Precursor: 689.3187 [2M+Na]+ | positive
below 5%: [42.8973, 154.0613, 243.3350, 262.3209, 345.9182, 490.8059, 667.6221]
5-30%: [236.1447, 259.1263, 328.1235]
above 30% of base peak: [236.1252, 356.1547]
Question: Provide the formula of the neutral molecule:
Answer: C18H21F2N3O
Question: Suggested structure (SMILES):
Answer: CCc1nnc(C23CCC2CCN3Cc2c(F)ccc(C)c2F)o1
Question: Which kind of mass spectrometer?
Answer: Bruker timsTOF Pro 2
Question: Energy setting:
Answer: 60 eV
Question: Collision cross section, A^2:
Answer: 239.1
